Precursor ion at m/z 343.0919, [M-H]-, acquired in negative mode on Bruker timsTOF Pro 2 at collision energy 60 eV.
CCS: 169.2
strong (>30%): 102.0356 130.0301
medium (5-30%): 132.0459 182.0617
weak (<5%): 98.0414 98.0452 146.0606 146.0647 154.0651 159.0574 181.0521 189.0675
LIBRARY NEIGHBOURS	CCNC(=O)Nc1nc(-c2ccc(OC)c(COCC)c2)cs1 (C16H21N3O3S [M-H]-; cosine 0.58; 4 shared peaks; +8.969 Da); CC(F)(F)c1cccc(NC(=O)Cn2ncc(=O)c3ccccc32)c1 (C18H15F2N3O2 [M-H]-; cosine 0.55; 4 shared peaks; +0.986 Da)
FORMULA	C15H15F3N2O4
PRECURSOR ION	C15H14F3N2O4-
FRAGMENTS	132.0459 C8H6NO-, 130.0301 C8H4NO-
SMILES	CNC(=O)c1cccc(C(=O)N2CC(C(=O)O)C(C(F)(F)F)C2)c1
